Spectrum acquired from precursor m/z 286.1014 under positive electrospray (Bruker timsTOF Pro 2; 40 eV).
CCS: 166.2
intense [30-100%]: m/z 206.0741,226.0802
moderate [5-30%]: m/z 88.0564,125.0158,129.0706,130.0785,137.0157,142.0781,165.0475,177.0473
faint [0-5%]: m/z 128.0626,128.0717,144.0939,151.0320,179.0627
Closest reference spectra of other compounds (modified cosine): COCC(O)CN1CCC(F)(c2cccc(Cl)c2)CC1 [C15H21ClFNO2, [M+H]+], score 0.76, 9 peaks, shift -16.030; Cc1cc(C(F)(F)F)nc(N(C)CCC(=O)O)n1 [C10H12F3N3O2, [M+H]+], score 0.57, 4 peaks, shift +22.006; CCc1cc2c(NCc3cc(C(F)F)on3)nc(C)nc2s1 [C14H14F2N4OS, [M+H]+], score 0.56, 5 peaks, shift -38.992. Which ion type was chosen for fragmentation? [M+H]+. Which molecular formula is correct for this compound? C14H17ClFNO2. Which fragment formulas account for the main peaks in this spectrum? 226.0802 C12H14ClFN+, 142.0781 C11H10+, 137.0157 C8H6Cl+, 125.0158 C7H6Cl+. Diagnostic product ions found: 125.0158 = chlorobenzyl. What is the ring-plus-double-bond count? 6. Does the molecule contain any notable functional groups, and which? carboxylic acid; tertiary amine; benzene ring; piperidine; aryl chloride. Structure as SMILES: O=C(O)CCN1CCC(F)(c2cccc(Cl)c2)CC1. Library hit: 3-[4-(3-chlorophenyl)-4-fluoropiperidin-1-yl]propanoic acid.
